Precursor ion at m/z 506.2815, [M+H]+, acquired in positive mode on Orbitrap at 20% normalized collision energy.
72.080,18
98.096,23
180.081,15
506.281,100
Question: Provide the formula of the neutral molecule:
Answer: C33H35N3O2
Question: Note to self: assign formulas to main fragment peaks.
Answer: 180.081 C13H10N+; 98.096 C6H12N+; 72.080 C4H10N+
Question: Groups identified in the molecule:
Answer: alcohol; secondary amine; benzene ring; indole
Question: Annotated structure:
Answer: CC(C)NCC(O)COC(Cn1c2ccccc2c2ccccc21)Cn1c2ccccc2c2ccccc21
